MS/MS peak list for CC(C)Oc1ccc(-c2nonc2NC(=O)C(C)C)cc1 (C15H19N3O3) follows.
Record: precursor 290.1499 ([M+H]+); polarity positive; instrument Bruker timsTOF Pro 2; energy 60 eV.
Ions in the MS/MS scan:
strong (>30%): 119.038 121.029
medium (5-30%): 91.043 93.034
weak (<5%): 103.042 90.035 102.035 105.071
